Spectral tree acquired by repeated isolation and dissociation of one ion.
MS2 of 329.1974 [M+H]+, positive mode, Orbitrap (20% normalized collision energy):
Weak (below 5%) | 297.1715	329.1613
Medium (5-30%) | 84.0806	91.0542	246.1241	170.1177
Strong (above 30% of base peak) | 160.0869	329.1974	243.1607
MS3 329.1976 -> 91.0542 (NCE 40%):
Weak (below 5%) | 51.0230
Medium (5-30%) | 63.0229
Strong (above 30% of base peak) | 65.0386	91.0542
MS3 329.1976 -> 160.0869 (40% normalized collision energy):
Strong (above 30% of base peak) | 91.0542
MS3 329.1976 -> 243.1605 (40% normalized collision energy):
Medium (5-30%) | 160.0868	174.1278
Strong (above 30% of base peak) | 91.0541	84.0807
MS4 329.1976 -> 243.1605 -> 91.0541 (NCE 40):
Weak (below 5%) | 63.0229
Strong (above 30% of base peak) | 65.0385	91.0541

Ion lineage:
C18H25N4O2+ -(C11H18N4O2)-> C7H7+
C18H25N4O2+ -(C9H15NO2)-> C9H10N3+
C18H25N4O2+ -(C4H6O2)-> C14H19N4+ -(C7H12N4)-> C7H7+
What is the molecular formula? C18H24N4O2. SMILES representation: COCCC(=O)N1CCCCC1c1nncn1Cc1ccccc1. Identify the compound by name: 1-[2-(4-BENZYL-4H-1,2,4-TRIAZOL-3-YL)PIPERIDIN-1-YL]-3-METHOXYPROPAN-1-ONE.
